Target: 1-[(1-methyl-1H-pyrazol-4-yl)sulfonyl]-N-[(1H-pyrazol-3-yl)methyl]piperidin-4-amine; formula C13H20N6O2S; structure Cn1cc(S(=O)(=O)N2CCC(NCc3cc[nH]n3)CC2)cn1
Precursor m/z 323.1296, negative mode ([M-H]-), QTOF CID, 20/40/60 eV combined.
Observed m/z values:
77.9660 ... 0.02 NO2S-; 81.0465 ... 0.09 C4H5N2-; 145.0074 ... 0.11 C4H5N2O2S-; 150.1031 ... 0.09 C8H12N3-; 160.0183 ... 0.09 C4H6N3O2S-; 172.0181 ... 0.03 C5H6N3O2S-; 179.1301 ... 0.04 C9H15N4-; 243.0924 ... 0.55 C9H15N4O2S-; 323.1304 ... 1.00 C13H19N6O2S-
Ion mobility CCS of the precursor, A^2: 166.6
